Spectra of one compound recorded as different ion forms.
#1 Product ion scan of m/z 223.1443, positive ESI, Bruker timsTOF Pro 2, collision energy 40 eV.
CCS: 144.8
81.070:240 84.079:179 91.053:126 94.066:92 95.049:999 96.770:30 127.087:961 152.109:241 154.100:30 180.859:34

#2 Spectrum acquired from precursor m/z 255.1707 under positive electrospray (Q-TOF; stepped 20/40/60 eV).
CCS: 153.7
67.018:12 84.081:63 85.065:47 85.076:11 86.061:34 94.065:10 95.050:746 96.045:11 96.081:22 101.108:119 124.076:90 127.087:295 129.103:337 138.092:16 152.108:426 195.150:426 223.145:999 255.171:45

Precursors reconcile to 254.1632 from 223.1443 as [M+H-CH3OH]+, 254.1634 from 255.1707 as [M+H]+.
{"formula": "C13H22N2O3", "fragments": "from the [M+H-CH3OH]+ precursor, 152.109 C9H14NO+; 127.087 C6H11N2O+; 95.049 C6H7O+; 94.066 C6H8N+; 81.070 C6H9+", "smiles": "C1CCNC(=O)C(C)N1C(=O)CC1(OC)CCC1"}
